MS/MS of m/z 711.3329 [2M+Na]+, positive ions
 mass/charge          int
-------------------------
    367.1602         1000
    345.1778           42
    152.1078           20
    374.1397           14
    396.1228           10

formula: C17H23F3N2O2
smiles: O=C(NC(CO)Cc1ccccc1)NC1CCCC(C(F)(F)F)C1
instrument: Bruker timsTOF Pro 2
collision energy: 20/40/60 eV combined
ccs: 257.5
